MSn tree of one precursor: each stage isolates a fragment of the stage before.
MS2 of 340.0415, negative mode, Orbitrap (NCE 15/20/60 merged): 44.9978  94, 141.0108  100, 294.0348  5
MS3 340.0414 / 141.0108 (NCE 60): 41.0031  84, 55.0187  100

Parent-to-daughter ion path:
C15H15ClNO4S-, minus C8H9NO3S gives C7H6ClO-
1. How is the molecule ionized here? [M+HCOO]-
2. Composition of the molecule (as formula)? C14H14ClNO2S
3. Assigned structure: c1ccsc1C(=O)NCCOc1ccc(Cl)cc1C
